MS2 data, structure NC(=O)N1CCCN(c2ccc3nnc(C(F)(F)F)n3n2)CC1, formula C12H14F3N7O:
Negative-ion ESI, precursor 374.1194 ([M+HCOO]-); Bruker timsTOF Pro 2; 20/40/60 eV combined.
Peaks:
Ion m/z: 285.108 187.023 218.091 219.093 327.126 328.116 374.118 326.121 202.034 228.054 228.049
Relative: 1000 469 308 218 193 151 108 78 54 25 21
label: [C11H12F3N6-] [C6H2F3N4-] - - - [C12H13F3N7O-] - - [C6H3F3N5-] - [C8H5F3N5-]
Collision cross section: 176.6
